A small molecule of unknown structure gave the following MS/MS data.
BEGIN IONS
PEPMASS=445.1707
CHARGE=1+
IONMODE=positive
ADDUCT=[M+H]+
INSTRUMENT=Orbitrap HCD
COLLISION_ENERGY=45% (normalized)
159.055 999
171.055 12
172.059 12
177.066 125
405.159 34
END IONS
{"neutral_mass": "444.1634", "precursor_ion": "C20H20F3N8O+", "fragments": "405.159 C20H18FN8O+; 159.055 C9H7N2O+", "formula": "C20H19F3N8O", "rdbe": "14", "groups": "amide, benzene ring, pyrazole, trifluoromethyl", "smiles": "Cn1nc(C(=O)N2CCCN(c3ccc4nnc(C(F)(F)F)n4n3)CC2)c2ccccc21"}
